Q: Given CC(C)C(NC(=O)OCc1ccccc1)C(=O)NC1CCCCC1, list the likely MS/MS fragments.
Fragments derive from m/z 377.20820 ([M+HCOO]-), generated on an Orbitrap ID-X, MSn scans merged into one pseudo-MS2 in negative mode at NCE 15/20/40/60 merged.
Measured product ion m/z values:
strong (>30%): 180.09037 [C9H12N2O2-] 223.14508 [C12H19N2O2-]
medium (5-30%): 41.99838 [CNO-] 44.99768 [CHO2-]
weak (<5%): 97.00440
